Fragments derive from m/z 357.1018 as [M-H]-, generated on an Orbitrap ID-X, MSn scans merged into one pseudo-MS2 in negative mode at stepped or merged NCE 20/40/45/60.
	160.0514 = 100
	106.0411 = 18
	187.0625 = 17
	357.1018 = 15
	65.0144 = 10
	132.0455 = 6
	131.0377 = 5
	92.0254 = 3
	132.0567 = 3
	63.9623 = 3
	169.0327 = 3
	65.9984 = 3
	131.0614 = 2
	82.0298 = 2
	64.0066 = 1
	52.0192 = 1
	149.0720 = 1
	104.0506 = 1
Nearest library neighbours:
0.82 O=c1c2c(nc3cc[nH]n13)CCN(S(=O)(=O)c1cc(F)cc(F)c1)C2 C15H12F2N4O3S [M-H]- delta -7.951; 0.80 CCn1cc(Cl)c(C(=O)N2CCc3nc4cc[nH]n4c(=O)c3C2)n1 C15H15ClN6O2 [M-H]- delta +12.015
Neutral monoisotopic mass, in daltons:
358.1100
Give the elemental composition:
C17H18N4O3S
Molecular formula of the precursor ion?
C17H17N4O3S-
Peak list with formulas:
187.0625 C9H7N4O-; 160.0514 C8H6N3O-; 132.0567 C7H6N3-; 106.0411 C5H4N3-; 63.9623 O2S-
Rings/DBs:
11
Annotated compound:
7-[(2-ethylphenyl)sulfonyl]-5,6,7,8-tetrahydropyrazolo[1,5-a]pyrido[4,3-d]pyrimidin-9(1H)-one
Q: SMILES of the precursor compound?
c1ccc(S(=O)(=O)N2CCc3nc4cc[nH]n4c(=O)c3C2)c(CC)c1
